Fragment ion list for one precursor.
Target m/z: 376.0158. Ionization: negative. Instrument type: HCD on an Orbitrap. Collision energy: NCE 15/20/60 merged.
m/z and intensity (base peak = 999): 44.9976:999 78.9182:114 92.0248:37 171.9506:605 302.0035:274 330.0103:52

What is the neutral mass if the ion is [M+HCOO]-? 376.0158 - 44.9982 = 331.0176 Da.
Allowing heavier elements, C12H10BrN7 fits at -1.5 ppm (RDBE 11).
So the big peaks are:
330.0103 C12H9BrN7-, loss of formic acid from the adduct (CH2O2)
92.0248 C4H2N3-, loss of C9H9BrN4O2
78.9182 Br-, loss of C13H11N7O2; bromide
All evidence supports C12H10BrN7 with the connectivity Brc1cnc(NCc2cn(-c3ccncc3)nn2)nc1.
